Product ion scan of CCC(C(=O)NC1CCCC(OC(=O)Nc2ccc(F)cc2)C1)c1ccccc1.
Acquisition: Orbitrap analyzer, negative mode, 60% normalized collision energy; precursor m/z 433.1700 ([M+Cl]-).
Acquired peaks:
(41.9980, 100);(140.0707, 99);(260.1652, 62)
